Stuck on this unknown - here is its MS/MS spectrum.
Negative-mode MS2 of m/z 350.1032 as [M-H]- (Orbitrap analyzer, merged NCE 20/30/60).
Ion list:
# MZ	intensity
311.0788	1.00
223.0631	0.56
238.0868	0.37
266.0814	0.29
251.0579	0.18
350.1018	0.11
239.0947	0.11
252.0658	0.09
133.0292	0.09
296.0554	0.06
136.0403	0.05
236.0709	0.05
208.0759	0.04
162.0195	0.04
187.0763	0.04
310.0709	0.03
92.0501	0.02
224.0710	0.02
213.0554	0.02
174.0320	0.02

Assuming [M-H]-, subtracting the adduct gives 350.1032 + 1.0073 = 351.1105 Da for the neutral.
How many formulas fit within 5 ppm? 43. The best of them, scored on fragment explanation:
C18H19F2NO2S +0.1 ppm, 99%
C20H17NO5 -0.6 ppm, 100%
C12H21N3O7S +1.3 ppm, 96%
C14H18N5O4P +2.4 ppm, 100%
Parsimony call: C20H17NO5 (-0.6 ppm, RDBE 13) beats C14H18N5O4P, which covers the fragments equally but needs more heteroatom kinds.
Proposed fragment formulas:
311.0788 C17H13NO5-, loss of C3H3
296.0554 C16H10NO5-, loss of C4H6
266.0814 C16H12NO3-, loss of C4H4O2
252.0658 C15H10NO3-, loss of C5H6O2
251.0579 C15H9NO3-, loss of C5H7O2
239.0947 C15H13NO2-, loss of C5H3O3
238.0868 C15H12NO2-, loss of C5H4O3
136.0403 C7H6NO2-, loss of C13H10O3
133.0292 C8H5O2-, loss of C12H11NO3
Substructure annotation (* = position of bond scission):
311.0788 *Oc1ccc(C=CC(=O)Nc2ccccc2C(=O)O)cc1OC
296.0554 *Oc1ccc(C=CC(=O)Nc2ccccc2C(=O)O)cc1O*
136.0403 *Nc1ccccc1C(=O)O
133.0292 *COc1ccc(*)cc1OC
Confirmed: C#CCOc1ccc(C=CC(=O)Nc2ccccc2C(=O)O)cc1OC (C20H17NO5).
